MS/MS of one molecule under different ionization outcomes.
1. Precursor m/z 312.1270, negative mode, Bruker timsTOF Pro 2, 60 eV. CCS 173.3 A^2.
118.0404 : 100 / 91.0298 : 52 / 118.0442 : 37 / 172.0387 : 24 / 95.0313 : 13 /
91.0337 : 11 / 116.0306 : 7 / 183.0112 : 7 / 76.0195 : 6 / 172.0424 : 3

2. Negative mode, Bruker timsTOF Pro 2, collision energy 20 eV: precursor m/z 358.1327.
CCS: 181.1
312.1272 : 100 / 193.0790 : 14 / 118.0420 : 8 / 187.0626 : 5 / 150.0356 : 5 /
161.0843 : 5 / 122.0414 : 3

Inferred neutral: 313.1343 from 312.1270 as [M-H]-, 313.1345 from 358.1327 as [M+HCOO]-
FORMULA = C16H16FN5O
FRAGMENTS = from the [M-H]- precursor, 172.0387 C8H4N4O-, 118.0404 C6H4N3-, 95.0313 C6H4F-
SMILES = CC(NC(=O)NCc1ccc(F)cc1)c1nnc2ccccn12
NAME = 1-[(4-fluorophenyl)methyl]-3-(1-{[1,2,4]triazolo[4,3-a]pyridin-3-yl}ethyl)urea
